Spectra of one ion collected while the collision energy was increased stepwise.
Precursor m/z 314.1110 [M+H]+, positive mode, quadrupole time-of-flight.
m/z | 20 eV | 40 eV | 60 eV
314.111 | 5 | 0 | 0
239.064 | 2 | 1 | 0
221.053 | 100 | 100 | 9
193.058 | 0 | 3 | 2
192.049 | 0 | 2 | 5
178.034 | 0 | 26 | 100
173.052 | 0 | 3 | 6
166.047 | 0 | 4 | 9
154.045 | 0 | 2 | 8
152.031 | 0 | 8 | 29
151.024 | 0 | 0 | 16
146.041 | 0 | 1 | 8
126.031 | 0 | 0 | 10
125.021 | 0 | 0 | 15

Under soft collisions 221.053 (C11H7F2N2O+) leads; under hard collisions 178.034 (C9H4F2N2+) leads.
Peak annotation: 221.053 C11H7F2N2O+; 178.034 C9H4F2N2+. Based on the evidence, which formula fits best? C17H13F2N3O. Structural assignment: C#CCN(CC#C)C(=O)c1cc(C)n(-c2ccc(F)cc2F)n1.
